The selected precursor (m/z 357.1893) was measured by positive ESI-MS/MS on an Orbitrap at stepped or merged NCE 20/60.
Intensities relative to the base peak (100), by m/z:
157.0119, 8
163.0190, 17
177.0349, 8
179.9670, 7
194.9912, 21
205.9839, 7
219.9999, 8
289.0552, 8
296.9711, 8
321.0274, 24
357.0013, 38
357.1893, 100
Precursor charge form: [M+Na]+. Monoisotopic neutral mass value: 334.2005. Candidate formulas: C17H34O2S2 (+0.2 ppm), C15H28F2N4S (-0.6 ppm), C17H26N4O3 (-1.2 ppm), C10H26N10OS (-3.3 ppm), C14H27FN4O4 (-4.7 ppm); 11 CHNOPSFCl formulas within 5 ppm. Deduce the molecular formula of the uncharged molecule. C17H26N4O3. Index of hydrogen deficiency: 7. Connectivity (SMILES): c1(C)cc(C(=O)N2CCOCC2)nn1CC(=O)NC1CCCCC1.
